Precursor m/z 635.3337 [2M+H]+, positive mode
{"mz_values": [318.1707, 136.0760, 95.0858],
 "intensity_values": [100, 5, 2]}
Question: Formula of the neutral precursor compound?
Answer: C18H23NO4
Question: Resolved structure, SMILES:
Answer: C(C(=O)Nc1ccc(OCC(=O)O)cc1C)C1CC2CCC1C2
Question: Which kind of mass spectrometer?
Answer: Bruker timsTOF Pro 2
Question: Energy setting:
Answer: stepped 20/40/60 eV
Question: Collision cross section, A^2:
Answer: 254.6
